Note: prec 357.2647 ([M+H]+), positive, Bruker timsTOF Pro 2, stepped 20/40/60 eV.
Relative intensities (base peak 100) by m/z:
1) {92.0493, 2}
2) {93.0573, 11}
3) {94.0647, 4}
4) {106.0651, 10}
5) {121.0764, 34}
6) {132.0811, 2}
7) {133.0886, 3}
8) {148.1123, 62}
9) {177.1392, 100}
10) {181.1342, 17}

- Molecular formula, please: C21H32N4O
- Best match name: [3-methyl-1-(pyridin-2-yl)butyl]({[(2S,3R)-2-(1,3,5-trimethyl-1H-pyrazol-4-yl)oxolan-3-yl]methyl})amine
- 2D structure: Cc1nn(C)c(C)c1C1OCCC1CNC(CC(C)C)c1ccccn1
